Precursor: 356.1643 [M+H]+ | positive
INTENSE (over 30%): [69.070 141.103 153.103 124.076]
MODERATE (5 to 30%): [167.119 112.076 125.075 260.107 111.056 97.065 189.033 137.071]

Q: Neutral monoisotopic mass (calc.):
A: 355.1566
Q: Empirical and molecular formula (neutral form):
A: C16H25N3O4S
Q: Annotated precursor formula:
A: C16H26N3O4S+
Q: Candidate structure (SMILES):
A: C(NS(=O)(=O)C1CN(C(=O)C2CCCC2)C1)c1cc(C(C)C)no1
Q: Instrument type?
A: Bruker timsTOF Pro 2
Q: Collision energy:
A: 40 eV
Q: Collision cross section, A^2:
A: 182.0
